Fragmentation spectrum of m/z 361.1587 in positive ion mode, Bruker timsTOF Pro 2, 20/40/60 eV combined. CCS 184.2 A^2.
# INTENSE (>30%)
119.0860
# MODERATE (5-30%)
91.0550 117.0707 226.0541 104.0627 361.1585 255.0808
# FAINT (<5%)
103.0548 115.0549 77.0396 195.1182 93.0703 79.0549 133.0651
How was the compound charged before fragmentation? [M+H]+
Anyone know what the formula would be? C19H24N2O3S
What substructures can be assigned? amide; sulfonamide; benzene ring
Inferred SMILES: CCc1ccc(CNC(=O)CCc2ccc(S(=O)(=O)NC)cc2)cc1
Compound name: N-[(4-ethylphenyl)methyl]-3-[4-(methylsulfamoyl)phenyl]propanamide
